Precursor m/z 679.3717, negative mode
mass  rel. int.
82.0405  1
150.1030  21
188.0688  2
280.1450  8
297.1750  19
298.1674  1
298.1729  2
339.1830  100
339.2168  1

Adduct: [2M-H]-
Formula: C19H24N4O2
Fragments: 339.1830 C19H23N4O2-, 297.1750 C17H21N4O-, 280.1450 C17H18N3O-, 150.1030 C8H12N3-
Smiles: CC(=O)NC(CC(=O)Nc1ccnn1C1CCCC1)c1ccccc1
Instrument: Bruker timsTOF Pro 2
Collision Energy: 20/40/60 eV combined
Ccs: 259.0
